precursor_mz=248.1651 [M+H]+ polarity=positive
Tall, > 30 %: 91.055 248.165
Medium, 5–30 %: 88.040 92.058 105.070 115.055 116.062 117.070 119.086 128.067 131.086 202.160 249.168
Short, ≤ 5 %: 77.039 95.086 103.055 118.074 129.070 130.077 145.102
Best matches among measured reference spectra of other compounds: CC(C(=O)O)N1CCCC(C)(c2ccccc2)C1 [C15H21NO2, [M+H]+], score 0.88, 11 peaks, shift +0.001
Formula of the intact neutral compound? C15H21NO2
Assigned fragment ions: 131.086 C10H11+; 117.070 C9H9+; 115.055 C9H7+; 105.070 C8H9+; 91.055 C7H7+
Determine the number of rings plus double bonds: 6
Which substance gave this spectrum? 2-[2-(1-phenylpropyl)pyrrolidin-1-yl]acetic acid
Output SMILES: CCC(c1ccccc1)C1CCCN1CC(=O)O
Instrument: Bruker timsTOF Pro 2
Energy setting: 20/40/60 eV combined
Collision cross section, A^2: 155.3
